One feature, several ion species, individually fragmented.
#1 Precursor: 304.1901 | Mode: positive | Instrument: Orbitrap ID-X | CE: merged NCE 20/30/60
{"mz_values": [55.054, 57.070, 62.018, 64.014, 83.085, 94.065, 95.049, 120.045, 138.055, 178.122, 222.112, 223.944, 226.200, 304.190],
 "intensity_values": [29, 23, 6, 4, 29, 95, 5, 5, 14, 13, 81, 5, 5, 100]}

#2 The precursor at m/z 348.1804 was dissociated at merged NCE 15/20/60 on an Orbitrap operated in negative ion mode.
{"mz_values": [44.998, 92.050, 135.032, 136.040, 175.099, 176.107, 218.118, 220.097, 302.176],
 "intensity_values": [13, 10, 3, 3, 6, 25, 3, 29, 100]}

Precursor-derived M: 303.1828 from 304.1901 as [M+H]+; 303.1822 from 348.1804 as [M+HCOO]-.
Molecular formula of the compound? C18H25NO3
Which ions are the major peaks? from the [M+H]+ precursor, 222.112 C12H16NO3+; 94.065 C6H8N+; 83.085 C6H11+; 57.070 C4H9+; 55.054 C4H7+
Canonical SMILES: C1CCC(OC(=O)c2ccc(NC(=O)CCCC)cc2)CC1
Name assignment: cyclohexyl 4-(pentanoylamino)benzoate
